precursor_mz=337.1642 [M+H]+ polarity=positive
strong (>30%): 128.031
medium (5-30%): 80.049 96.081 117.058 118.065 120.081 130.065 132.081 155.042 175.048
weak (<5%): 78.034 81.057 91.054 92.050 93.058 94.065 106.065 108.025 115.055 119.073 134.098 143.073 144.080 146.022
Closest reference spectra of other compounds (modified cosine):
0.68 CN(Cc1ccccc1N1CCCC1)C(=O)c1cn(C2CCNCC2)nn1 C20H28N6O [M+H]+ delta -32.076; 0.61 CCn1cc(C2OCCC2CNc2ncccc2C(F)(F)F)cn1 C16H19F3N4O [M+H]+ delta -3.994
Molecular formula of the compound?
C17H19F3N4
In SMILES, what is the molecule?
CN1CCC(CNc2ncccc2C(F)(F)F)C1c1cccnc1
Instrument:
Bruker timsTOF Pro 2
Collision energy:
60 eV
CCS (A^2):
172.9
